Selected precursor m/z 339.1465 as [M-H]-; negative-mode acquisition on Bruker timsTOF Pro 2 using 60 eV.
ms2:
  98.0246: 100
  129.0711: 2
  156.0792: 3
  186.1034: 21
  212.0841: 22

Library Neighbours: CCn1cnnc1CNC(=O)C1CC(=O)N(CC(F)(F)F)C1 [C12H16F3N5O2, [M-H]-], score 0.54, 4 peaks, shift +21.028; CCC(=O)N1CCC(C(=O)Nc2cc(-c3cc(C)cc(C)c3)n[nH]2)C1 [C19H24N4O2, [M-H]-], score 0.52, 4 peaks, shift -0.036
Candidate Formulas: C18H20N4O3 (+0.7 ppm), C12H22F2N4O5 (-6.0 ppm), C15H30ClO4P (-9.5 ppm); 51 CHNOPSFCl formulas within 10 ppm
Formula: C18H20N4O3
Fragments: 212.0841 C12H10N3O-; 186.1034 C11H12N3-; 98.0246 C4H4NO2-
Smiles: Cc1cc(C)cc(-c2cc(NC(=O)CCN3C(=O)CCC3=O)[nH]n2)c1
